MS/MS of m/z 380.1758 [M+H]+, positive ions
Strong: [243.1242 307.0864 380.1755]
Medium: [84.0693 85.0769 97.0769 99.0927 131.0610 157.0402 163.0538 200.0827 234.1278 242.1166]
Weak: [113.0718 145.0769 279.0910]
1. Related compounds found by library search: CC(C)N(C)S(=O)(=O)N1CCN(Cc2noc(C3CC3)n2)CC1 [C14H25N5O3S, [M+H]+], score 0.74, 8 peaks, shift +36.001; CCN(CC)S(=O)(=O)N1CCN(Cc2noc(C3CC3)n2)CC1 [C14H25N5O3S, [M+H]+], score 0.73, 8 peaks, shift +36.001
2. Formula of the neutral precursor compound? C17H25N5O3S
3. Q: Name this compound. N-(4-cyanophenyl)-2-[4-(diethylsulfamoyl)piperazin-1-yl]acetamide
4. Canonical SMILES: CCN(CC)S(=O)(=O)N1CCN(CC(=O)Nc2ccc(C#N)cc2)CC1
5. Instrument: Bruker timsTOF Pro 2
6. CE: stepped 20/40/60 eV
7. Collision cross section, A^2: 201.3
